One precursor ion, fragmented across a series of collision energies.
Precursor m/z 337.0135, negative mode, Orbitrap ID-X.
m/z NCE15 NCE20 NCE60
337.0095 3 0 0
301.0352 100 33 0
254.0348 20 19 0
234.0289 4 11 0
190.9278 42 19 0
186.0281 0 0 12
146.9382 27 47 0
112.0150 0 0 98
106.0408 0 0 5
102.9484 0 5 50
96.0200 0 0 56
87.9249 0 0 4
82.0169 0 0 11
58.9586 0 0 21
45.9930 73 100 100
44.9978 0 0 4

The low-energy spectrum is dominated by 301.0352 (C8H6F5N4O3-), the high-energy spectrum by 45.9930 (NO2-).
1. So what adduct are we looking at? [M+Cl]-
2. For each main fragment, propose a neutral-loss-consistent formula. 301.0352 C8H6F5N4O3-, 254.0348 C8H5F5N3O-, 234.0289 C8H4F4N3O-, 112.0150 C3H2N3O2-, 96.0200 C3H2N3O-, 45.9930 NO2-
3. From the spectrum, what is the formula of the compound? C8H7F5N4O3
4. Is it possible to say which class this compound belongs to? Organic 1,3-dipolar compounds > Allyl-type 1,3-dipolar organic compounds > Organic nitro compounds
5. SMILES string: O=C(Cn1ccnc1[N+](=O)[O-])NCC(F)(F)C(F)(F)F
6. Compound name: EF-5
